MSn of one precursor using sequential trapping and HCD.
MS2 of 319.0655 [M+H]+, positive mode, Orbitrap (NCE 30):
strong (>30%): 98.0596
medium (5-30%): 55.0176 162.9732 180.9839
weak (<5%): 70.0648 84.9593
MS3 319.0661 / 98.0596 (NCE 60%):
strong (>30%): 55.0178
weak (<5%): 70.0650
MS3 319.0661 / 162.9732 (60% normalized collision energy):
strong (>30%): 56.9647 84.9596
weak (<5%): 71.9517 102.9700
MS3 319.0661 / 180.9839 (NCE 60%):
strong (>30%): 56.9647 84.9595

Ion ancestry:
C13H14ClF2N2O3+, minus C8H6ClF2NO2 gives C5H8NO+
Give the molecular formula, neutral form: C13H13ClF2N2O3. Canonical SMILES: O=C1CCCC(C(=O)Nc2ccc(Cl)cc2OC(F)F)N1.
